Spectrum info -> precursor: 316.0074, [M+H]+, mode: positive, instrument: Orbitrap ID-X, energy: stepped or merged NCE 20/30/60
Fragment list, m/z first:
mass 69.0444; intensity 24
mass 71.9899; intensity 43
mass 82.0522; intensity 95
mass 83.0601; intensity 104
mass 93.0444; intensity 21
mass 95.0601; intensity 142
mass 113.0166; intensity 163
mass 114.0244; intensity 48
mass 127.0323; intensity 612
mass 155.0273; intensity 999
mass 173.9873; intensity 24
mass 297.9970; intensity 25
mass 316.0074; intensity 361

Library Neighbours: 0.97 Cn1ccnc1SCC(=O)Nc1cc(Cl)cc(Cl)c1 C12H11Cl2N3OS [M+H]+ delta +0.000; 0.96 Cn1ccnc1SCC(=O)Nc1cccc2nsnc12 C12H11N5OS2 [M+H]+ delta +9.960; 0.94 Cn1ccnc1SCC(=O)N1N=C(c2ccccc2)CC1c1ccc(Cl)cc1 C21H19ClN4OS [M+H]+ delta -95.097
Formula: C12H11Cl2N3OS
Fragments: 155.0273 C6H7N2OS+, 127.0323 C5H7N2S+, 113.0166 C4H5N2S+, 83.0601 C4H7N2+, 82.0522 C4H6N2+
Rdbe: 8
Groups: amide; thioether; benzene ring; imidazole; aryl chloride
Smiles: Cn1ccnc1SCC(=O)Nc1cc(Cl)ccc1Cl
